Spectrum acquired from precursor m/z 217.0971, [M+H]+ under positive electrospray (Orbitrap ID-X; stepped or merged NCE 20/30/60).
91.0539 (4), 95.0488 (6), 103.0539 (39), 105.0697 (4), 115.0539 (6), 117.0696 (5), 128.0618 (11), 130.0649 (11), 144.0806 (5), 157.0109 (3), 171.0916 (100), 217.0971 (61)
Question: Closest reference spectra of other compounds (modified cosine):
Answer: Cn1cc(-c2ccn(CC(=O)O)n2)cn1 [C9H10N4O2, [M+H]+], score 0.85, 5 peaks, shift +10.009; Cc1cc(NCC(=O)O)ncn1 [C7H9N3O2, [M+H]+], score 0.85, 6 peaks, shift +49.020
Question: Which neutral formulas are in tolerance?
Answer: C12H12N2O2 (-0.3 ppm), C9H16ClF3 (+2.6 ppm), C7H13ClN6 (+3.7 ppm); 4 CHNOPSFCl formulas within 5 ppm
Question: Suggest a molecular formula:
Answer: C12H12N2O2
Question: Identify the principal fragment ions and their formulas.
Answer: 171.0916 C11H11N2+
Question: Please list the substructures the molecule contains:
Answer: carboxylic acid, benzene ring, pyrazole
Question: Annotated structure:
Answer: Cc1nn(CC(=O)O)cc1-c1ccccc1
